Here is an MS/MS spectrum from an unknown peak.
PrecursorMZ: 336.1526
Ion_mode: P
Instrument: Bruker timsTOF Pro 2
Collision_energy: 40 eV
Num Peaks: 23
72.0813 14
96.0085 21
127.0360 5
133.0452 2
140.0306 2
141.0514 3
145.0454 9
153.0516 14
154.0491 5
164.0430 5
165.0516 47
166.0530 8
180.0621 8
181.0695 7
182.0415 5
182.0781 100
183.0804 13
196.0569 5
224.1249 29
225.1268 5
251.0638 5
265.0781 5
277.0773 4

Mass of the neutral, [M+H]+ basis: 336.1526 - 1.0073 = 335.1453 Da
Candidate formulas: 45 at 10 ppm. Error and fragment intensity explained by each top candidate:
C12H17N9O3 -0.3 ppm, 98%
C12H25N5O2S2 +1.1 ppm, 89%
C17H19F2N3O2 +2.4 ppm, 96%
C13H26N3O3PS +6.2 ppm, 96%
C10H16F3N9O +7.0 ppm, 89%
C12H17N9O3 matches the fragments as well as C17H19F2N3O2; still, the formula is C17H19F2N3O2 (+2.4 ppm, RDBE 9).
Fragment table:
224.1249 C13H16F2N+, loss of C4H4N2O2
182.0781 C10H10F2N+, loss of C7H10N2O2
180.0621 C10H8F2N+, loss of C7H12N2O2
165.0516 C10H7F2+, loss of C7H13N3O2
153.0516 C9H7F2+, loss of C8H13N3O2
96.0085 C4H2NO2+, loss of C13H18F2N2
72.0813 C4H10N+, loss of C13H10F2N2O2
Substructures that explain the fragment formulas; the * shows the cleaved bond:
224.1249 *C1CCN(C(C)C)C1c1ccc(F)c(F)c1
180.0621 *C1CCN(*)C1c1ccc(F)c(F)c1
96.0085 *C(=O)c1ccon1
72.0813 *CN(*)C(C)C
The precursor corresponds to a C17H19F2N3O2 species with structure CC(C)N1CCC(NC(=O)c2ccon2)C1c1ccc(F)c(F)c1.
